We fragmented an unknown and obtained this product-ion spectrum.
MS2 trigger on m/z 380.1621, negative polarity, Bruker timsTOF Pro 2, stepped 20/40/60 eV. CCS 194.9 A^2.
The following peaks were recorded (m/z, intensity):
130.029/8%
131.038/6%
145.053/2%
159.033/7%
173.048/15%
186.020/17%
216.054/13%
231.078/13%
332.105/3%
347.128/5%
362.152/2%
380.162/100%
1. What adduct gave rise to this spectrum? [M-H]-
2. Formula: C21H23N3O4
3. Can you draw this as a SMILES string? COc1ccc2c(O)c(C(=O)N(C)Cc3ncc(C)c(OC)c3C)cnc2c1
